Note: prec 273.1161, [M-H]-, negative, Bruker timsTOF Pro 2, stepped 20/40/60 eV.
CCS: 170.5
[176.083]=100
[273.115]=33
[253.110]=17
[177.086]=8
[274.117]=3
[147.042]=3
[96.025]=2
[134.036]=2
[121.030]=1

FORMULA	C14H15FN4O
PRECURSOR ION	C14H14FN4O-
FRAGMENTS	253.110 C14H13N4O-; 176.083 C9H10N3O-
SMILES	O=C(Nc1cc(C2CCCC2)[nH]n1)c1ncccc1F
